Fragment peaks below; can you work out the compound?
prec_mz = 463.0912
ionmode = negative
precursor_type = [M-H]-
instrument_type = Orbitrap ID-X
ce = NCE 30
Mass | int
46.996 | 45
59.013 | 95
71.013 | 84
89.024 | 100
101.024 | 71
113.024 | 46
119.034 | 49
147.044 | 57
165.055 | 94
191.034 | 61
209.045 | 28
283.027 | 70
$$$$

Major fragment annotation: 165.055 C9H9O3-; 101.024 C4H5O3-; 89.024 C3H5O3-; 71.013 C3H3O2-; 59.013 C2H3O2-. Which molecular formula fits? C18H24O12S. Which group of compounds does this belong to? Lipids and lipid-like molecules > Prenol lipids. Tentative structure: CSC(=O)OCC1=CC(O)C2C(C(=O)O)=COC(OC3OC(CO)C(O)C(O)C3O)C12. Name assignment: paederosidic acid. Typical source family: Rubiaceae.
